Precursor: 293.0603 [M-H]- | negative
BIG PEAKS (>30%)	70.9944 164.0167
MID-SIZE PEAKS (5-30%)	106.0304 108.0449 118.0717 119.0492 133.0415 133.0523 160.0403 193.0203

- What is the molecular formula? C13H14N2O4S
- Assign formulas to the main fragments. 108.0449 C6H6NO-, 106.0304 C6H4NO-
- Any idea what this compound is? 5-{[(2,4-dimethyl-1,3-thiazol-5-yl)formamido]methyl}-2-methylfuran-3-carboxylic acid
- Best-matching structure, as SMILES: Cc1nc(C)c(C(=O)NCc2cc(C(=O)O)c(C)o2)s1
- Instrument: Bruker timsTOF Pro 2
- Which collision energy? 60 eV
- CCS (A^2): 192.0
